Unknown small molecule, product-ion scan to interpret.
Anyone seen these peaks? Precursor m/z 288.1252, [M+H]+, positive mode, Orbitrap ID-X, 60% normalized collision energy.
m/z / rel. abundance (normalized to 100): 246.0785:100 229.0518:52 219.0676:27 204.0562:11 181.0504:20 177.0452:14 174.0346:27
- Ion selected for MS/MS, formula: C14H15FN5O+
- List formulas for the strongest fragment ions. 246.0785 C11H9FN5O+, 229.0518 C11H6FN4O+
- Any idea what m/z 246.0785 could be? C11H9FN5O+
- What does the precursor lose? C3H6 (propene) to 246.0785
- Which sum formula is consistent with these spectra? C14H14FN5O
- Substructure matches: aniline nitrogen; benzene ring; pyrazole; pyrimidine; aryl fluoride
- Inferred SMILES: CC(C)Oc1ccc(-c2[nH]nc3ncnc(N)c23)cc1F
